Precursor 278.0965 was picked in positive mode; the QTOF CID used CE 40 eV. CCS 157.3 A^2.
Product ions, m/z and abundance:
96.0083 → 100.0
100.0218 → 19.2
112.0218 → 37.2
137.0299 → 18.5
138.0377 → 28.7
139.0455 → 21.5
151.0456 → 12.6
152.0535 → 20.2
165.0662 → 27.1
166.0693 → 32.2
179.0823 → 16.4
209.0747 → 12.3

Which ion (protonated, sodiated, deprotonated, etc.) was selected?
[M+H]+
Exact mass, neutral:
277.0885
Proposed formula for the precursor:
C13H16N3O2S+
Assign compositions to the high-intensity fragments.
166.0693 C9H12NS+, 165.0662 C8H9N2O2+, 152.0535 C8H10NS+, 139.0455 C7H9NS+, 138.0377 C7H8NS+, 112.0218 C5H6NS+, 100.0218 C4H6NS+, 96.0083 C4H2NO2+
Note: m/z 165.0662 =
C8H9N2O2+
Which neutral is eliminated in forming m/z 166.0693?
C4H4N2O2
Molecular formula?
C13H15N3O2S
DBE:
8
What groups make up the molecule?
amide; piperidine; thiazole
What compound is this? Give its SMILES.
Cc1csc(C2CCCCN2C(=O)c2ccon2)n1
What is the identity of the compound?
2-(4-methyl-1,3-thiazol-2-yl)-1-(1,2-oxazole-3-carbonyl)piperidine
